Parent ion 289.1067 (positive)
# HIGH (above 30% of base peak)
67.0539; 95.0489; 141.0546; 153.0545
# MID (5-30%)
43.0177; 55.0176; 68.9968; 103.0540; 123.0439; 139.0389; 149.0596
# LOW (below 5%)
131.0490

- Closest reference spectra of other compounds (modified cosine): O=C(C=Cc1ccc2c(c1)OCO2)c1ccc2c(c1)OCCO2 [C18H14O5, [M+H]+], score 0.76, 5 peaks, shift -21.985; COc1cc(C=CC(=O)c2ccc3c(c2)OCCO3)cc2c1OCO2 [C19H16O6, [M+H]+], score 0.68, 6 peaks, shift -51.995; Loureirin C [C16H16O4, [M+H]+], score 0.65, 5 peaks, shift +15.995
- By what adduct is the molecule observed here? [M+H]+
- Deduce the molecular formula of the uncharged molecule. C16H16O5
- Precursor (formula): C16H17O5+
- Interpreted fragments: 153.0545 C8H9O3+, 141.0546 C7H9O3+, 95.0489 C6H7O+, 67.0539 C5H7+, 55.0176 C3H3O+
- Can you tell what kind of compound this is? Linear 1,3-diarylpropanoids
- Enter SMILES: COc1cc(O)cc(O)c1CCC(=O)c1ccc(O)cc1
- Compound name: Loureirin D
- Organism(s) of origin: Dracaena cochinchinensis
- Instrument: Orbitrap ID-X
- Energy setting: NCE 60
